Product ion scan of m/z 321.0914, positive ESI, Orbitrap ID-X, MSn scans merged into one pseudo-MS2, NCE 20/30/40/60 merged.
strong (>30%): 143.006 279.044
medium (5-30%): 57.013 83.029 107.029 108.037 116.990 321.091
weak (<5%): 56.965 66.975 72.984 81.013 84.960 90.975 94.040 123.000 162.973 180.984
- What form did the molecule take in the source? [M+H]+
- Exact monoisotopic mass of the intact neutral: 320.0840
- What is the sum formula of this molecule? C15H14ClFN4O
- Peak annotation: 279.044 C12H9ClFN4O+, 143.006 C7H5ClF+, 107.029 C7H4F+
- What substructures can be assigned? benzene ring; pyrazole; pyrimidine; aryl fluoride; aryl chloride
- Structure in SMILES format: c1(=O)c2cnn(C(C)C)c2ncn1Cc1cccc(Cl)c1F
